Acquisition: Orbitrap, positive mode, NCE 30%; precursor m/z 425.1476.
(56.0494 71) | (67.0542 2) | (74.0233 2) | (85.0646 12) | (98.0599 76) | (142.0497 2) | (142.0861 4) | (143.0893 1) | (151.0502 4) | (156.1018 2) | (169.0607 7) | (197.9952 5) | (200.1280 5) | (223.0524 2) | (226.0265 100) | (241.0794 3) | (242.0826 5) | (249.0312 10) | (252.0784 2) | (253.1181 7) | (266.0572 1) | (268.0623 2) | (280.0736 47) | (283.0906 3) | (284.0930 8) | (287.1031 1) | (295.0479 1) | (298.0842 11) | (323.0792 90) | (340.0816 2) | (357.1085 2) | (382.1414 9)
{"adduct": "[M+H]+", "neutral_mass": "424.1401", "candidate_formulas": "C20H25ClN2O6 (+0.5 ppm), C14H28F3N2O5PS (-1.3 ppm), C12H22FN8O6P (+4.5 ppm); 105 CHNOPSFCl formulas within 5 ppm", "formula": "C20H25ClN2O6", "fragments": "323.0792 C15H16ClN2O4+, 280.0736 C14H15ClNO3+, 226.0265 C10H9ClNO3+, 98.0599 C5H8NO+, 85.0646 C5H9O+", "groups": "ester; phenol; urea; benzene ring; aryl chloride", "smiles": "CCOc1cc(C2NC(=O)N(C)C(C)=C2C(=O)OCC2CCCO2)cc(Cl)c1O"}
